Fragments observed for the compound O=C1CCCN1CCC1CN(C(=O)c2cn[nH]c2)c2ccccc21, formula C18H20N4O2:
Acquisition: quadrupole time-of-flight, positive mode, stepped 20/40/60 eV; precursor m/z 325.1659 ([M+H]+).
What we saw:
70.0653 (3, C4H8N+), 95.0242 (34, C4H3N2O+), 98.0602 (11, C5H8NO+), 106.0655 (4, C7H8N+), 118.0655 (11, C8H8N+), 130.0658 (3, C9H8N+), 131.0735 (10, C9H9N+), 138.0920 (4, C8H12NO+), 144.0815 (2, C10H10N+), 146.0972 (34, C10H12N+), 213.1389 (2, C14H17N2+), 231.1499 (100, C14H19N2O+), 325.1664 (8, C18H21N4O2+)
Collision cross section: 169.2
